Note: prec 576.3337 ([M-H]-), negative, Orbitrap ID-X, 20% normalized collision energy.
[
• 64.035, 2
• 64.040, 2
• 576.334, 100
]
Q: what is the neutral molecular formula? C33H44FN5O3. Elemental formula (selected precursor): C33H43FN5O3-. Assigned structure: CC(C)NC(=O)C1CCC(n2c(NC(=O)c3ccc(F)cc3)nc3ccc(CN4CCC(C(C)(C)O)CC4)cc32)CC1. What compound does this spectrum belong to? Belizatinib.
